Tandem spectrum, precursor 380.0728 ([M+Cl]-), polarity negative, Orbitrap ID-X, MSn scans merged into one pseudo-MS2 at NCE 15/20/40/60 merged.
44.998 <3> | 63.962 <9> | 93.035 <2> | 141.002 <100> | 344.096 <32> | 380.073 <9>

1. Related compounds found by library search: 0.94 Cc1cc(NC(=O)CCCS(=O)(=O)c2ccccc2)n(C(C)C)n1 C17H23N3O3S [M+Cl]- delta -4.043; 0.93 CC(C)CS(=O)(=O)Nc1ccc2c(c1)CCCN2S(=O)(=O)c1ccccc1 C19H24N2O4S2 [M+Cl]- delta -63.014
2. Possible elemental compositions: C18H19NO4S (-0.2 ppm), C11H13F6N5O (+2.8 ppm), C13H22F3NO2S2 (-2.9 ppm), C12H22Cl2FN3O3 (+3.4 ppm), C15H20FNO5S (-3.5 ppm); 39 CHNOPSFCl formulas within 5 ppm
3. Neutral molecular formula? C18H19NO4S
4. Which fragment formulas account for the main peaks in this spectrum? 344.096 C18H18NO4S-; 141.002 C6H5O2S-; 63.962 O2S-
5. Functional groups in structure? amide, sulfone, ketone, benzene ring
6. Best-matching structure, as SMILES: CC(=O)c1cccc(NC(=O)CCCS(=O)(=O)c2ccccc2)c1
7. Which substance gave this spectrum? N-(3-acetylphenyl)-4-(benzenesulfonyl)butanamide
